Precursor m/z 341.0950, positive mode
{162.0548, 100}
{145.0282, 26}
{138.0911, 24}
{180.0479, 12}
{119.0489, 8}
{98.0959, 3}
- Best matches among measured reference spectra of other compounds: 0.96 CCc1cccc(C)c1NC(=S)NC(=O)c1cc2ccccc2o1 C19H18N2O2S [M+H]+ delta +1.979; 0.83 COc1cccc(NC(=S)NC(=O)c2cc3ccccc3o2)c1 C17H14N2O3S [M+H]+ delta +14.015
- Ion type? [M+H]+
- Formula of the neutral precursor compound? C18H16N2O3S
- Compound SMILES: Cc1cc(O)c(NC(=S)NC(=O)c2cc3ccccc3o2)cc1C
- Instrument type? Orbitrap ID-X
- Energy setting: NCE 30%
